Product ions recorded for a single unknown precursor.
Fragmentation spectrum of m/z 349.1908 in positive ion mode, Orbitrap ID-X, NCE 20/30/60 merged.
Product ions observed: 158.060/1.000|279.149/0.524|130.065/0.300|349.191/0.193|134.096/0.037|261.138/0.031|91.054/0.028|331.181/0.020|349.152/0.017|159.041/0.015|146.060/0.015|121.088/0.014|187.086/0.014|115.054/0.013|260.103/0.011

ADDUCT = [M+H]+
NEUTRAL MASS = 348.1838
NEUTRAL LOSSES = C4H8O2 (C4H8O2) to 261.138
FORMULA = C22H24N2O2
RDBE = 12
GROUPS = amide, benzene ring, pyridine
SMILES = CCCC(=O)N(Cc1cc2ccccc2[nH]c1=O)c1ccc(C)c(C)c1
